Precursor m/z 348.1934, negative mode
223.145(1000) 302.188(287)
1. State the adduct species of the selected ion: [M+HCOO]-
2. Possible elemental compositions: C10H25N9S (-0.5 ppm), C17H25N3O2 (+1.7 ppm), C10H22FN9O (+6.8 ppm), C15H24F3N3 (+9.8 ppm); 10 CHNOPSFCl formulas within 10 ppm
3. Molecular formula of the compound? C17H25N3O2
4. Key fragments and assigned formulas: 302.188 C17H24N3O2-; 223.145 C12H19N2O2-
5. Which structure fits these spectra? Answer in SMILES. C1CCCCCC1N1CC(C(=O)NCc2ccc[nH]2)CC1=O
6. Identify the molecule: 1-cycloheptyl-5-oxo-N-[(1H-pyrrol-2-yl)methyl]pyrrolidine-3-carboxamide
7. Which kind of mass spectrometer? Bruker timsTOF Pro 2
8. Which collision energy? 20 eV
9. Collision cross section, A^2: 186.9
